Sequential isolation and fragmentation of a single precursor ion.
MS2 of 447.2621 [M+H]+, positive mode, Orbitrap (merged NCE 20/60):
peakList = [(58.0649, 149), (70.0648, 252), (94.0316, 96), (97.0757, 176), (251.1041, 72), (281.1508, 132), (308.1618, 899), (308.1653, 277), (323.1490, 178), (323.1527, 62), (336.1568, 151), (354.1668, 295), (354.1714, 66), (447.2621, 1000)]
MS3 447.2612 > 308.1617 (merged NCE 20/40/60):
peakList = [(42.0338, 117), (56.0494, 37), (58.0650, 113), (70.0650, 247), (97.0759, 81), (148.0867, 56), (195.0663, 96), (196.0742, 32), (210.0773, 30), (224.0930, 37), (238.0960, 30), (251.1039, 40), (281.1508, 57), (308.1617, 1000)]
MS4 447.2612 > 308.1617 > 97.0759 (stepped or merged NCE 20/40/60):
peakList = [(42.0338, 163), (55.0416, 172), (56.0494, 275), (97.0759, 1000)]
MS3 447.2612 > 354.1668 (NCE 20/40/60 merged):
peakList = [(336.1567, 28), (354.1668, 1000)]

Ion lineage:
C24H31N8O+ -(C8H13NO)-> C16H18N7+ -(C11H9N5)-> C5H9N2+
Formula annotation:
C24H30N8O
State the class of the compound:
Diazinanes / Piperazines
Compound:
Trilaciclib
Write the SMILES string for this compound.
CN1CCN(c2ccc(Nc3ncc4cc5n(c4n3)C3(CCCCC3)CNC5=O)nc2)CC1
